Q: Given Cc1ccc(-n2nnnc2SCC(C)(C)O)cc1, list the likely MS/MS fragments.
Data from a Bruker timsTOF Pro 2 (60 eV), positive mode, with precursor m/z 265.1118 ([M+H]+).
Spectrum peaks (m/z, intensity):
131.0604 100
163.0327 97
106.0657 75
91.0544 75 C7H7+
77.0386 70 C6H5+
104.0499 52
136.0221 27
78.0460 23 C6H6+
79.0544 20 C6H7+
92.0491 11
133.0753 9
119.0612 9
150.0253 9
78.0339 8
65.0378 7
94.0650 6
